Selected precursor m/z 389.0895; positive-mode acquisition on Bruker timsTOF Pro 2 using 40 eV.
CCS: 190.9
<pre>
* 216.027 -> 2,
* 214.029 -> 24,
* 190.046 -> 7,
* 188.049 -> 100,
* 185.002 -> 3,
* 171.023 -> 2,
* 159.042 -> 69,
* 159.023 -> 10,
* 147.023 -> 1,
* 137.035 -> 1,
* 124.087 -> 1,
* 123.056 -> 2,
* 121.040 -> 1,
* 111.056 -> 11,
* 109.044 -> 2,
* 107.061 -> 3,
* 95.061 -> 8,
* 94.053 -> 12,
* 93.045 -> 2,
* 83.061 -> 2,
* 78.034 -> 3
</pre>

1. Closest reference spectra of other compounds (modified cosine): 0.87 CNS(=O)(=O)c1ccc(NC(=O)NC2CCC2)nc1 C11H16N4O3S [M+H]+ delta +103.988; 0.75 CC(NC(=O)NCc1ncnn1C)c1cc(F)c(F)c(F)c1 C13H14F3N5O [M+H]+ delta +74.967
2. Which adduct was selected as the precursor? [M+H]+
3. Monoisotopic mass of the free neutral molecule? 388.0817
4. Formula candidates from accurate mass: C15H15F3N4O3S (+1.4 ppm), C18H9FN8O2 (-2.6 ppm), C11H22FN4O4PS2 (+4.7 ppm), C9H16Cl2F2N10O (-8.1 ppm), C12H19ClF2N4O4S (+10.0 ppm); 192 CHNOPSFCl formulas within 10 ppm
5. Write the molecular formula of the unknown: C15H15F3N4O3S
6. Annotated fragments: 185.002 C6H5N2O3S+; 159.042 C8H6F3+; 95.061 C5H7N2+; 94.053 C5H6N2+; 78.034 C5H4N+
7. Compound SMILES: CNS(=O)(=O)c1ccc(NC(=O)NCc2cccc(C(F)(F)F)c2)nc1
